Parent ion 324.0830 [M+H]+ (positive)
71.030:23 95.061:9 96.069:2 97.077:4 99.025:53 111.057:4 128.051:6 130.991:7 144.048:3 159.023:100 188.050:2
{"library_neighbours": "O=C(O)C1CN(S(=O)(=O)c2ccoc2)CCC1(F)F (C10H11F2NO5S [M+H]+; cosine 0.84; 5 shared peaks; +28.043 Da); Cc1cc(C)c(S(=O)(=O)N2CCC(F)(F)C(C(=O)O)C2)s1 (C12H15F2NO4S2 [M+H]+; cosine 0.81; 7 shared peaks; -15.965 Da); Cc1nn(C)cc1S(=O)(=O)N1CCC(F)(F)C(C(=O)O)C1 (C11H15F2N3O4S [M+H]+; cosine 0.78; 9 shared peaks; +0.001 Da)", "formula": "C11H15F2N3O4S", "fragments": "130.991 C3H3N2O2S+; 99.025 C5H4FO+; 97.077 C5H9N2+; 71.030 C4H4F+", "rdbe": "5", "smiles": "CCn1cc(S(=O)(=O)N2CCC(F)(F)C(C(=O)O)C2)cn1", "instrument": "Bruker timsTOF Pro 2", "collision_energy": "40 eV", "ccs": "164.1"}
